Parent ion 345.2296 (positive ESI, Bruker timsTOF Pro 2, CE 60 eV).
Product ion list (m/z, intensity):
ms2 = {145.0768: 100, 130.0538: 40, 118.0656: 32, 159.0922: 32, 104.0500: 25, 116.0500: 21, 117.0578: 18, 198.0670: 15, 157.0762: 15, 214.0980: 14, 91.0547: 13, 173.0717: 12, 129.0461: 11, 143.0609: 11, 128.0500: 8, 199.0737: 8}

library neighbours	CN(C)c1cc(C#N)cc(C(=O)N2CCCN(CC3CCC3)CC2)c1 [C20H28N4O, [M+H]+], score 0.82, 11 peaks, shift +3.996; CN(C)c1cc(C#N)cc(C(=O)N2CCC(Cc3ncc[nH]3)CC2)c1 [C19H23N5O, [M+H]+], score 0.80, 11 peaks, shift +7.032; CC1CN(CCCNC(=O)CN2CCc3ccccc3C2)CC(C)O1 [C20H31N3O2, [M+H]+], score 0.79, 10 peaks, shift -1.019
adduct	[M+H]+
formula	C19H28N4O2
smiles	CC(C)NC1(CO)CCN(C(=O)c2cc(C#N)cc(N(C)C)c2)CC1
